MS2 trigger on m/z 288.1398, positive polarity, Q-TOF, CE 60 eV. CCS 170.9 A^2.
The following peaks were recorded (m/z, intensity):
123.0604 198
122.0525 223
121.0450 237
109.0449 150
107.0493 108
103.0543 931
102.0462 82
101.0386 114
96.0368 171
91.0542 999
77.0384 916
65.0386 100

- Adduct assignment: [M+H]+
- Identify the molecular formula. C17H18FNO2
- Structure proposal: Cc1ccc(OCC(=O)NCCc2ccc(F)cc2)cc1
- What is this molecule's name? N-[2-(4-fluorophenyl)ethyl]-2-(4-methylphenoxy)acetamide
